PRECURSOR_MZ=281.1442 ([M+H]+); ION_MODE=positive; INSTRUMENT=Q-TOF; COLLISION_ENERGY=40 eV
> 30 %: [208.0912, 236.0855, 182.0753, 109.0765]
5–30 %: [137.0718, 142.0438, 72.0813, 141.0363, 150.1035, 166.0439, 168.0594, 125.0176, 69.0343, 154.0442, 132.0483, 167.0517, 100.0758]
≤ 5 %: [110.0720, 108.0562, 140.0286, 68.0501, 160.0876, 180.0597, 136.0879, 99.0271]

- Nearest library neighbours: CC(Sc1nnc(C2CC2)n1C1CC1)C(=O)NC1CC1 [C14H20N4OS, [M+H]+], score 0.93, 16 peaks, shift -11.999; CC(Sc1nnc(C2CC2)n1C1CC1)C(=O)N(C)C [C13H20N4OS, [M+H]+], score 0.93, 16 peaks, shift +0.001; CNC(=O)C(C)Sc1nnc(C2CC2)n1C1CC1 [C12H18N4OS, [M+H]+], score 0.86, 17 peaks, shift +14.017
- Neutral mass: 280.1358
- Which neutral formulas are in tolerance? C10H21FN4O2S (0.0 ppm), C8H15F3N8 (-0.9 ppm), C18H17FN2 (-2.3 ppm), C13H20N4OS (+4.1 ppm), C15H18F2N2O (-6.4 ppm); 19 CHNOPSFCl formulas within 10 ppm
- Formula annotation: C13H20N4OS
- Which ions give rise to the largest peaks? 236.0855 C11H14N3OS+; 208.0912 C10H14N3S+; 182.0753 C8H12N3S+; 142.0438 C5H8N3S+; 72.0813 C4H10N+
- What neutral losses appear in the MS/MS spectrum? C2H7N (dimethylamine or ethylamine) to 236.0855
- Degree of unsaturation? 6
- Substructure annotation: amide, thioether
- Which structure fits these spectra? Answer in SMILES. CCNC(=O)C(C)Sc1nnc(C2CC2)n1C1CC1
- State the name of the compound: 2-[(4,5-dicyclopropyl-4H-1,2,4-triazol-3-yl)sulfanyl]-N-ethylpropanamide
